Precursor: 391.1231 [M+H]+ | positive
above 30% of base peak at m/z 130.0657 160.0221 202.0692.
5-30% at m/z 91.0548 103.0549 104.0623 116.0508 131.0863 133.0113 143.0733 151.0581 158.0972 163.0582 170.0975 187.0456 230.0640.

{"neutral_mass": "390.1150", "formula": "C21H18N4O2S", "fragments": "230.0640 C13H12NOS+, 202.0692 C12H12NS+, 160.0221 C9H6NS+", "rdbe": "15", "smiles": "CC(C)c1ccc(-c2nc(C(=O)Nc3cccc(-c4nnco4)c3)cs2)cc1", "instrument": "Bruker timsTOF Pro 2", "collision_energy": "60 eV", "ccs": "202.5"}
